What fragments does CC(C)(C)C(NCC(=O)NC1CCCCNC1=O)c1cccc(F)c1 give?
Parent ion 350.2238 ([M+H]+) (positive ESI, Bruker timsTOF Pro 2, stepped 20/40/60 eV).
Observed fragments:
77.0384	6
83.0292	4
84.0808	58
103.0545	27
109.0450	75
123.0609	76
129.1026	100
139.0869	3
165.1079	14
169.0973	6
186.1243	98
350.2237	38
